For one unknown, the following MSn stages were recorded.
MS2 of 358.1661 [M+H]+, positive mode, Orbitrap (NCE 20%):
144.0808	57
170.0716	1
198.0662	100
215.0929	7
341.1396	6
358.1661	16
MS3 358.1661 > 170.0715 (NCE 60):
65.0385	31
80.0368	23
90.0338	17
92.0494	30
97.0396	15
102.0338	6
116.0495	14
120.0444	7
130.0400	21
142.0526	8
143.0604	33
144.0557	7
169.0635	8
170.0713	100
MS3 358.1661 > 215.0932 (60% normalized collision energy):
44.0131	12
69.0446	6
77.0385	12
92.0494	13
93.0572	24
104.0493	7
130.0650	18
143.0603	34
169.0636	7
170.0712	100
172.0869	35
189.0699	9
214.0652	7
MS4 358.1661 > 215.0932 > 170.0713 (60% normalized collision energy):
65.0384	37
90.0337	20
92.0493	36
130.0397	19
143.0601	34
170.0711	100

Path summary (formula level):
C21H20N5O+ -(C11H12N2O)-> C10H8N3+
C21H20N5O+ -(C10H9N)-> C11H11N4O+ -(CH3NO)-> C10H8N3+
1. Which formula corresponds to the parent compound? C21H19N5O
2. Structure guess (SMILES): c12ccccc1[nH]cc2CCNC(=O)c1cccc(Nc2ncccn2)c1
